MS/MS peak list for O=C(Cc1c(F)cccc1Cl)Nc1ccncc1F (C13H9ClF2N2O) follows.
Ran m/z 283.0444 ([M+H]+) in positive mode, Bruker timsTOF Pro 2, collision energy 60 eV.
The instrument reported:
<mz>86.0403</mz><i>50</i>
<mz>93.0450</mz><i>44</i> [C5H5N2+]
<mz>96.0248</mz><i>141</i> [C5H3FN+]
<mz>107.0296</mz><i>111</i> [C7H4F+]
<mz>108.0373</mz><i>66</i> [C7H5F+]
<mz>113.0512</mz><i>999</i> [C5H6FN2+]
<mz>116.9908</mz><i>39</i>
<mz>143.0063</mz><i>423</i> [C7H5ClF+]
